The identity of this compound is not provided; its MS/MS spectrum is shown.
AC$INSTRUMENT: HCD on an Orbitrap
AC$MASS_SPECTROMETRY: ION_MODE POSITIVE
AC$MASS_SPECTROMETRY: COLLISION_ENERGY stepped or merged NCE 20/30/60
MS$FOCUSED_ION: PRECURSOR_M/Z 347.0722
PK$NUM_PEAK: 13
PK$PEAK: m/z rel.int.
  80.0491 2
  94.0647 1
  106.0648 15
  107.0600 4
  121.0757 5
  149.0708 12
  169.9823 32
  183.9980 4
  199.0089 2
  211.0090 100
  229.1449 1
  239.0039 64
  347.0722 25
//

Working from [M+H]+: M = 347.0722 - 1.0073 = 346.0649 Da.
Of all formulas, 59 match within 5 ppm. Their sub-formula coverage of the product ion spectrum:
C15H15N4O2PS -1.2 ppm, 99%
C16H15ClN4OS -1.7 ppm, 99%
C13H18N2O5S2 -2.3 ppm, 85%
C8H17Cl2FN8S -2.5 ppm, 84%
C11H12F2N6O3S -3.0 ppm, 99%
Fragment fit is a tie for C16H15ClN4OS and C15H15N4O2PS. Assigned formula C16H15ClN4OS (-1.7 ppm, RDBE 11).
Proposed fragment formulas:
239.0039 C10H8ClN2OS+, loss of C6H8N2
211.0090 C9H8ClN2S+, loss of C7H8N2O
169.9823 C7H5ClNS+, loss of C9H11N3O
149.0708 C8H9N2O+, loss of C8H7ClN2S
121.0757 C7H9N2+, loss of C9H7ClN2OS
107.0600 C6H7N2+, loss of C10H9ClN2OS
Observed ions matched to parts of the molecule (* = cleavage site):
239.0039 *C(=O)CN(C)c1nc2c(Cl)cccc2s1
211.0090 *CN(C)c1nc2c(Cl)cccc2s1
169.9823 *c1nc2c(Cl)cccc2s1
149.0708 *CC(=O)NCc1ccncc1
Taken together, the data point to CN(CC(=O)NCc1ccncc1)c1nc2c(Cl)cccc2s1 (C16H15ClN4OS).
